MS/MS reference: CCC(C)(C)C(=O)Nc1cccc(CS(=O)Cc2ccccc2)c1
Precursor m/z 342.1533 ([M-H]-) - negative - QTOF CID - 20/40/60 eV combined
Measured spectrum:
342.1539: 5.2 [C20H24NO2S-]
251.0988: 64.1 [C13H17NO2S-]
203.1319: 100.0 [C13H17NO-]
132.0454: 17.0 [C8H6NO-]
105.0582: 2.3 [C7H7N-]
CCS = 186.0
